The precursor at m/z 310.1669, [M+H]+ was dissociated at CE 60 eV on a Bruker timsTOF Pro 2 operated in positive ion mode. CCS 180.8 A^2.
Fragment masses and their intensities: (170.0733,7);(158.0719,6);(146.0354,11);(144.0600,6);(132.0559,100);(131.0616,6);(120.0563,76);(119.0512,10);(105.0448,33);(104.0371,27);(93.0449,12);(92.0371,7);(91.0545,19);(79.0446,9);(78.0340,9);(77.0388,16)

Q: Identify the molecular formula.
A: C17H19N5O
Q: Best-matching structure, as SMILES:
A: CCc1nnc(C23CCCC2CN(c2ccncc2C#N)C3)o1
